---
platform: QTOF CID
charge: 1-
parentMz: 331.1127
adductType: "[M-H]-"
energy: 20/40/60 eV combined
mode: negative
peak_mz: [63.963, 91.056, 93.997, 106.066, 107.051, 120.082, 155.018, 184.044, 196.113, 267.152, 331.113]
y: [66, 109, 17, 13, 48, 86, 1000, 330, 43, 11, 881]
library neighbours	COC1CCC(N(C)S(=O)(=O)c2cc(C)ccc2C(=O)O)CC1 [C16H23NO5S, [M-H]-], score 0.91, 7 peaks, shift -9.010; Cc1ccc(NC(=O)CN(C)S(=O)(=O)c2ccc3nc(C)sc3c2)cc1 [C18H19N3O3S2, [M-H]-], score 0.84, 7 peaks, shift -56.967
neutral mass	332.1195
candidate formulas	C7H16ClF3N10 (-0.1 ppm), C17H20N2O3S (+1.5 ppm), C14H27ClF2S2 (-3.3 ppm), C17H23ClF2S (+6.8 ppm), C14H22Cl2N4O (+8.8 ppm); 71 CHNOPSFCl formulas within 10 ppm
formula	C17H20N2O3S
groups	amide; sulfonamide; benzene ring
smiles	S(=O)(=O)(c1cccc(C)c1)N(C)CC(=O)Nc1ccc(C)cc1
